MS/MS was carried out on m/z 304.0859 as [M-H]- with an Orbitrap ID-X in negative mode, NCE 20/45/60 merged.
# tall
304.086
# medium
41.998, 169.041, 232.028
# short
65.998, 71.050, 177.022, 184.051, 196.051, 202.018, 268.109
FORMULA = C15H16ClN3O2
DIAGNOSTIC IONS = 41.998 = cyanate
SMILES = CCC1(O)CN(C(=O)c2cn[nH]c2-c2ccccc2Cl)C1
